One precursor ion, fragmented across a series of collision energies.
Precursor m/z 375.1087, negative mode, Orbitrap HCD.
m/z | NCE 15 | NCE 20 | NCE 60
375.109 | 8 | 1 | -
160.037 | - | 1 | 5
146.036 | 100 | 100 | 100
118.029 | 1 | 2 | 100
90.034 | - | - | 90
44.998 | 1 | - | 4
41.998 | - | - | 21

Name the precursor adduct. [M-H]-. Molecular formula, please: C18H15F3N4O2. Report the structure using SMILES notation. O=C(CCCn1nnc2ccccc2c1=O)Nc1ccc(C(F)(F)F)cc1.
